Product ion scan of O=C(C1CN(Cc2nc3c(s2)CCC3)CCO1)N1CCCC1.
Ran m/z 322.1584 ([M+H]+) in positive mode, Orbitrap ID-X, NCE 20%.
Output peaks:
138.037 22 (C7H8NS+)
152.016 7 (C7H6NOS+)
185.128 38 (C9H17N2O2+)
197.128 3 (C10H17N2O2+)
235.090 11 (C12H15N2OS+)
322.158 100 (C16H24N3O2S+)
